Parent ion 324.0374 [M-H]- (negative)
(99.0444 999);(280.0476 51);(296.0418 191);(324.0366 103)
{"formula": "C14H15NO4S2", "fragments": "296.0418 C13H14NO3S2-, 280.0476 C13H14NO2S2-, 99.0444 C5H7O2-", "smiles": "c1(S(=O)(=O)N2CC(C)(C)C2C(=O)O)csc2ccccc12", "instrument": "Bruker timsTOF Pro 2", "collision_energy": "20 eV", "ccs": "172.1"}
